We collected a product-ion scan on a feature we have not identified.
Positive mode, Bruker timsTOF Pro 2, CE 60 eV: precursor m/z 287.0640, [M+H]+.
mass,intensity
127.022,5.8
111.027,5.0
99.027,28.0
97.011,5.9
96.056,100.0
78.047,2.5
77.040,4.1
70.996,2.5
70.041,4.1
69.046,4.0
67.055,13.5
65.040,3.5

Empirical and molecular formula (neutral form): C10H14N4O2S2
SMILES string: Cc1cc(S(=O)(=O)NC(C)c2nc[nH]n2)sc1C
What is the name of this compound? 4,5-dimethyl-N-[1-(1H-1,2,4-triazol-3-yl)ethyl]thiophene-2-sulfonamide
